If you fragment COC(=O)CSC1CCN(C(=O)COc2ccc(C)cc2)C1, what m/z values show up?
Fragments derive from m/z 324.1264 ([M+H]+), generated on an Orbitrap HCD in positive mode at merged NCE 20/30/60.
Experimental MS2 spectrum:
324.126 (999), 121.065 (773), 218.118 (750), 113.083 (449), 82.065 (414), 190.123 (385), 159.047 (375), 70.065 (375), 93.070 (360), 91.054 (316), 72.044 (313), 99.026 (245), 112.075 (187), 65.038 (180), 188.074 (172)
